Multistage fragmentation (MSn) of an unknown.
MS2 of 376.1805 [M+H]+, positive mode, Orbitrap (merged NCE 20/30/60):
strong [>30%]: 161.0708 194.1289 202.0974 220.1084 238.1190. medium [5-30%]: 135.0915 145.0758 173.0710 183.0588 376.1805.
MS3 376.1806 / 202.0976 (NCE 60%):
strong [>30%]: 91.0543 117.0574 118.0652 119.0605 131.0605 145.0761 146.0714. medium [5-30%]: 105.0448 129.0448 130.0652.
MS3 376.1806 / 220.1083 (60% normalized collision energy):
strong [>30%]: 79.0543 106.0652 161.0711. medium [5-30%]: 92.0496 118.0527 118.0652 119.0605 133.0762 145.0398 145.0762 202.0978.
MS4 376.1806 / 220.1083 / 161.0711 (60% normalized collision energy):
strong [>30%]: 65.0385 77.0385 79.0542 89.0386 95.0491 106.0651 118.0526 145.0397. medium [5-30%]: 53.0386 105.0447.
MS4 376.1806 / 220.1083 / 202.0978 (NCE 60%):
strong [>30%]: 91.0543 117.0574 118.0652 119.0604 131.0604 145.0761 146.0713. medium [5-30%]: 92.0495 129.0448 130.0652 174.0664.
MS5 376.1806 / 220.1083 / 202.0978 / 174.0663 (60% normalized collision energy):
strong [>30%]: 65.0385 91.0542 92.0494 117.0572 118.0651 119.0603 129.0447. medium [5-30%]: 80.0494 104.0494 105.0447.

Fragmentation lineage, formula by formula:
C18H26N5O2S+, minus C7H14N2OS gives C11H12N3O+
C18H26N5O2S+, minus C7H12N2S gives C11H14N3O2+, minus C2H5NO gives C9H9N2O+
C18H26N5O2S+, minus C7H12N2S gives C11H14N3O2+, minus H2O gives C11H12N3O+, minus C2H4 gives C9H8N3O+
Question: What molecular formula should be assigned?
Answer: C18H25N5O2S
Question: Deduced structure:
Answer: CC(=O)NCC1CCn2ncc(C(=O)Nc3ncc(C(C)(C)C)s3)c2C1
